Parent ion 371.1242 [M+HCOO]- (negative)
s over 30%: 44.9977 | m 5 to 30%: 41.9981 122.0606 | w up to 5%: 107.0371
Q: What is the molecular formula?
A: C18H18N2O4
Q: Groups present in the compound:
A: methoxy; urea; benzene ring; furan
Q: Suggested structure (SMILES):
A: COc1cccc(NC(=O)NCC(c2ccco2)c2ccco2)c1
Q: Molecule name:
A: 1-(2,2-di(furan-2-yl)ethyl)-3-(3-methoxyphenyl)urea
Q: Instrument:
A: Orbitrap ID-X
Q: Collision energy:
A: NCE 60%
